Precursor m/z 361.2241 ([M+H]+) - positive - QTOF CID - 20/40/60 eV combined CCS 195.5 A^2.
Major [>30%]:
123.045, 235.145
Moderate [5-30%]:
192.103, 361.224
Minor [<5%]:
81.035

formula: C19H28N4O3
smiles: CCCCc1noc(CN2CCC(NC(=O)c3cc(C)oc3C)CC2)n1
